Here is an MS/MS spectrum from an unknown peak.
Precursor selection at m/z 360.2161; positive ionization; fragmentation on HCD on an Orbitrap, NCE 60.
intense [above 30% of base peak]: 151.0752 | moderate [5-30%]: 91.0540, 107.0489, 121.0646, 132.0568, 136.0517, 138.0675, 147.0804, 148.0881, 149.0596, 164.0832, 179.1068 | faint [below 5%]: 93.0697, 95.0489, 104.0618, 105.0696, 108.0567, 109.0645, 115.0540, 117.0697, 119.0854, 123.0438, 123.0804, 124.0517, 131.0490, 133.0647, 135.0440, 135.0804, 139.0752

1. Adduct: [M+NH4]+
2. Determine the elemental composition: C21H26O4
3. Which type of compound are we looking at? Benzenoids > Benzene and substituted derivatives > Methoxybenzenes
4. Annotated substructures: methoxy; benzene ring
5. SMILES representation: C=CCc1ccc(OC(C)Cc2ccc(OC)c(OC)c2)c(OC)c1
